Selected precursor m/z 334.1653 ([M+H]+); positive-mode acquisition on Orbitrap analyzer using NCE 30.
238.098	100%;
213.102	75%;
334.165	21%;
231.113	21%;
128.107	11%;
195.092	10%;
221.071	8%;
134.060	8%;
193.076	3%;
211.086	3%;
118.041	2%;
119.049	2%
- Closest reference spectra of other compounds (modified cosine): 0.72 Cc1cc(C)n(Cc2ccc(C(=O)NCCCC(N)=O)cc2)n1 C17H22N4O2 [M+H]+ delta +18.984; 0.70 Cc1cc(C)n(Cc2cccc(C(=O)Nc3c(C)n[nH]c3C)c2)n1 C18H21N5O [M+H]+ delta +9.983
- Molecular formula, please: C19H19N5O
- Key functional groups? amide, benzene ring, pyridine, pyrazole
- Can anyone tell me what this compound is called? 3-[(3,5-dimethyl-1H-pyrazol-1-yl)methyl]-N'-(3-pyridinylmethylene)benzohydrazide
- Report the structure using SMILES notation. Cc1cc(C)n(Cc2cccc(C(=O)NN=Cc3cccnc3)c2)n1
